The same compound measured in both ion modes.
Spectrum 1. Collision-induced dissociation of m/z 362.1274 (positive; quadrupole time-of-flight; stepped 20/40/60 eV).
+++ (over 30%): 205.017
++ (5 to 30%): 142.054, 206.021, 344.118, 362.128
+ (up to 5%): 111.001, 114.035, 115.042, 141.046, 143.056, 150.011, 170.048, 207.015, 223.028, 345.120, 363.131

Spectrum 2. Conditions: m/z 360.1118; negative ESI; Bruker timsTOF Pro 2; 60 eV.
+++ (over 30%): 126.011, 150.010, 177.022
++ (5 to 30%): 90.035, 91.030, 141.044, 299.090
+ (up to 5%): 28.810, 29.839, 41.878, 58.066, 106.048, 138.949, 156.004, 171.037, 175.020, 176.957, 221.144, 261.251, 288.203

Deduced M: 361.1201 from 362.1274 as [M+H]+, 361.1191 from 360.1118 as [M-H]-.
Neutral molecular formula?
C18H20ClN3O3
Which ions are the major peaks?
from the [M+H]+ precursor, 344.118 C18H19ClN3O2+, 205.017 C10H6ClN2O+
Structure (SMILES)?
O=C(O)CCC1CCCN(C(=O)c2ccn(-c3cccc(Cl)c3)n2)C1
